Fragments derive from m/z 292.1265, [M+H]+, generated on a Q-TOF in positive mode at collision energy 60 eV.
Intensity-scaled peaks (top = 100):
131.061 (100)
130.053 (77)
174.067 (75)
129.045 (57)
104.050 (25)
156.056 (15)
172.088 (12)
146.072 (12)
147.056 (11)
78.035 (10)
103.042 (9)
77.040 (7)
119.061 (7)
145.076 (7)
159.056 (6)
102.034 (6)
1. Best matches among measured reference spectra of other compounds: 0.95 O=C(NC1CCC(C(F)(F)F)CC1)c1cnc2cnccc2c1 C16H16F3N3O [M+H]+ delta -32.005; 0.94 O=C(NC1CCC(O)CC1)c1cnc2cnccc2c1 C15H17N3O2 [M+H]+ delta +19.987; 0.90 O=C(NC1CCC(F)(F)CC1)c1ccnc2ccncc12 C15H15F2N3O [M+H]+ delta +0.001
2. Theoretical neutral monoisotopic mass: 291.1183
3. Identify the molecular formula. C15H15F2N3O
4. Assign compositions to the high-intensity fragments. 174.067 C9H8N3O+; 159.056 C9H7N2O+
5. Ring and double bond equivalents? 9
6. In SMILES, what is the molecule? O=C(NC1CCC(F)(F)CC1)c1cnc2cnccc2c1
